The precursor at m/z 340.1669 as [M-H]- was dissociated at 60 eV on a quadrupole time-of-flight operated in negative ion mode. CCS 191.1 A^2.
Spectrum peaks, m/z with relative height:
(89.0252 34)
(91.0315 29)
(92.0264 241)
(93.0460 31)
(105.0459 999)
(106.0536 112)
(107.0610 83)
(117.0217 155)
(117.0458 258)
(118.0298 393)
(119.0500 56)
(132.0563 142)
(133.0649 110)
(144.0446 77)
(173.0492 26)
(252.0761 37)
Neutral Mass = 341.1739
Precursor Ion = C19H22N3O3-
Fragments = 118.0298 C7H4NO-; 117.0458 C7H5N2-; 117.0217 C7H3NO-; 105.0459 C6H5N2-; 92.0264 C4H2N3-
Formula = C19H23N3O3
Rdbe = 10
Groups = amide, methoxy, benzene ring, pyrrolidine, imidazole
Smiles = COC1CC(c2ncc[nH]2)N(C(=O)c2ccc(OC3CCC3)cc2)C1
Name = 2-[(4R)-1-(4-cyclobutoxybenzoyl)-4-methoxypyrrolidin-2-yl]-1H-imidazole
